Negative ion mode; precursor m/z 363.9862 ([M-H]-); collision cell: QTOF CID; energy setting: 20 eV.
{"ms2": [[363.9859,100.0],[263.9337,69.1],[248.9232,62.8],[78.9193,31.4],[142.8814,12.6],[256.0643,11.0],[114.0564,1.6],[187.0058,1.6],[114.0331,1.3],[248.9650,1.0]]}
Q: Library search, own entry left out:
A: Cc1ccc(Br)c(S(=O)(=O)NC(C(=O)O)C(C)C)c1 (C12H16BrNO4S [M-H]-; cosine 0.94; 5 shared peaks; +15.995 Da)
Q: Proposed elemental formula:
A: C12H16BrNO5S
Q: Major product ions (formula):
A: 263.9337 C7H7BrNO3S-; 256.0643 C11H14NO4S-; 248.9232 C7H6BrO3S-; 78.9193 Br-
Q: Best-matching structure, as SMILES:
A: CCCC(NS(=O)(=O)c1ccc(OC)cc1Br)C(=O)O
Q: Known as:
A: 2-(2-bromo-4-methoxybenzenesulfonamido)pentanoic acid
